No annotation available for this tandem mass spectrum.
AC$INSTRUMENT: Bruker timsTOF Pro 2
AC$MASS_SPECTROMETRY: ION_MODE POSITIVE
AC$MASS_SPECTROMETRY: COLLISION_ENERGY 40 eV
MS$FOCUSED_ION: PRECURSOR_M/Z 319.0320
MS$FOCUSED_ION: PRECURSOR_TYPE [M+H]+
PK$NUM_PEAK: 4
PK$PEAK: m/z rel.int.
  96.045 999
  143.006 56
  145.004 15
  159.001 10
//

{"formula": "C12H12ClFN2O3S", "groups": "sulfonamide, benzene ring, aryl fluoride, aryl chloride", "smiles": "Cc1cnc(CNS(=O)(=O)c2cc(C)c(F)cc2Cl)o1"}
